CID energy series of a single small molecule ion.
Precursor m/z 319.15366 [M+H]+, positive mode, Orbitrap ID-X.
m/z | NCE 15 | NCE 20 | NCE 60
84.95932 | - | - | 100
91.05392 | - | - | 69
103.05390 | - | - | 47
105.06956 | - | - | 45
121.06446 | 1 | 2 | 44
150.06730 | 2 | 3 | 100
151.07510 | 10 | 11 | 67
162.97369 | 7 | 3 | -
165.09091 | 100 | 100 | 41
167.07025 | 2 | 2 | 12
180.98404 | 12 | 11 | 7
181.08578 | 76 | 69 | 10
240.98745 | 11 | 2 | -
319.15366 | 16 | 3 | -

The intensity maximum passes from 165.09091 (C10H13O2+) at low energy to 150.06730 (C9H10O2+) at high energy.
What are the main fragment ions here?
181.08578 C10H13O3+; 167.07025 C9H11O3+; 165.09091 C10H13O2+; 151.07510 C9H11O2+; 150.06730 C9H10O2+; 121.06446 C8H9O+; 105.06956 C8H9+; 103.05390 C8H7+
Formula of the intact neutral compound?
C18H22O5
Identify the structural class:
Stilbenes
SMILES:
COc1ccc(CCc2cc(OC)c(O)c(OC)c2)cc1OC
Identity:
Chrysotoxine
Which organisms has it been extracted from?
Dendrobium nobile, Dendrobium chryseum, Dendrobium chrysanthum, Dendrobium capillipes
